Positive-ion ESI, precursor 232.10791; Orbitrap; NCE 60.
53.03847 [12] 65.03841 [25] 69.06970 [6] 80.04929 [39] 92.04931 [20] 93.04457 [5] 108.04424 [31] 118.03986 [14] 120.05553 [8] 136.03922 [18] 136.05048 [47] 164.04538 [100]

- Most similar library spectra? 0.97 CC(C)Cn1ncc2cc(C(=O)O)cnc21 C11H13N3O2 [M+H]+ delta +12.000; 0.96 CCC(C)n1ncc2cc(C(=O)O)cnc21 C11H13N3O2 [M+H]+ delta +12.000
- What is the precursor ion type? [M+H]+
- What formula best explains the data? C12H13N3O2
- Name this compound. 1-cyclopentyl-1H-pyrazolo[3,4-b]pyridine-5-carboxylic acid
- Annotation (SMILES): C(=O)(O)c1cnc2c(cnn2C2CCCC2)c1
